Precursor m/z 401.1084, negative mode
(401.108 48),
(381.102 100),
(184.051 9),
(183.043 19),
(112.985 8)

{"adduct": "[M-H]-", "neutral_mass": "402.1162", "candidate_formulas": "C19H19FN4O3S (-1.3 ppm), C13H18F4N4O6 (-1.4 ppm), C10H21F2N8O3PS (-1.6 ppm), C15H28Cl2N2O4S (+2.5 ppm); 92 CHNOPSFCl formulas within 5 ppm", "formula": "C19H19FN4O3S", "fragments": "381.102 C19H17N4O3S-; 184.051 C10H6N3O-; 183.043 C10H5N3O-", "groups": "amide, sulfonamide, benzene ring, pyrazole, aryl fluoride", "smiles": "CNS(=O)(=O)c1cccc(C(C)NC(=O)c2cn[nH]c2-c2ccccc2F)c1", "instrument": "Orbitrap ID-X", "collision_energy": "NCE 20%"}
